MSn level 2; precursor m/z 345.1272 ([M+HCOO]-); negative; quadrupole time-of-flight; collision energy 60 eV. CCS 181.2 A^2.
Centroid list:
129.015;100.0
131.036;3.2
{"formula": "C14H18F2N2O3", "smiles": "O=C(NCCOc1ccc(F)cc1F)NCC1CCCO1"}
